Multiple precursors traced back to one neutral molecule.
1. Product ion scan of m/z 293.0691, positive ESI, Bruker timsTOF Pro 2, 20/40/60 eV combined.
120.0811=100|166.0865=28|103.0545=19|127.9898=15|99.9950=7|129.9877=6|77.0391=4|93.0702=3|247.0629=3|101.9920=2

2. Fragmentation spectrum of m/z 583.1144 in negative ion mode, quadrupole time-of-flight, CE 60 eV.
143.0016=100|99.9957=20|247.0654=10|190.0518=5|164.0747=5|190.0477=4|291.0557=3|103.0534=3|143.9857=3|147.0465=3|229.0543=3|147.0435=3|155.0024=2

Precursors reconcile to 292.0618 from 293.0691 as [M+H]+, 292.0608 from 583.1144 as [2M-H]-.
What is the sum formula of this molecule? C14H13ClN2O3
Interpreted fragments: from the [2M-H]- precursor, 190.0518 C10H8NO3-, 143.0016 C5H4ClN2O-, 103.0534 C8H7-, 99.9957 C4H3ClN-
Connectivity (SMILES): O=C(NC(Cc1ccccc1)C(=O)O)c1cc(Cl)c[nH]1
